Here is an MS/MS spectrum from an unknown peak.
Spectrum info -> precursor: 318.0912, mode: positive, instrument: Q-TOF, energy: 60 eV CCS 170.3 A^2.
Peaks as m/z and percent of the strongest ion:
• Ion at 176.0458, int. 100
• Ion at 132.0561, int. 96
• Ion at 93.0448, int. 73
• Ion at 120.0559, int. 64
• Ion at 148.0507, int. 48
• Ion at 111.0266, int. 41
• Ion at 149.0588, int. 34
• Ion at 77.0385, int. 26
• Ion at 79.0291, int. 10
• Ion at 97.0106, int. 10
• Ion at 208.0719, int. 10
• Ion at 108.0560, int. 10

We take [M+H]+, so the intact neutral weighs 318.0912 - 1.0073 = 317.0839 Da.
We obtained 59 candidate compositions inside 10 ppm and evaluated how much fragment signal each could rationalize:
C15H15N3O3S +1.6 ppm, 100%
C12H16FN3O4S -2.0 ppm, 100%
C10H16ClN7OS +4.3 ppm, 100%
C9H16N7O2PS +4.9 ppm, 100%
Tied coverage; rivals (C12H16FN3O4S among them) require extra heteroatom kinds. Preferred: C15H15N3O3S, +1.6 ppm, RDBE 10.
Reading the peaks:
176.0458 C8H6N3O2+, loss of C7H10OS
148.0507 C7H6N3O+, loss of C8H10O2S
132.0561 C7H6N3+, loss of C8H10O3S
120.0559 C6H6N3+, loss of C9H10O3S
111.0266 C6H7S+, loss of C9H9N3O3
These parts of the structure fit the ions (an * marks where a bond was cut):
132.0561 *c1cnc2c(cnn2C)c1*
111.0266 *CCc1ccsc1
Structure: COc1c(C(=O)OCCc2ccsc2)cnc2c1cnn2C (C15H15N3O3S).
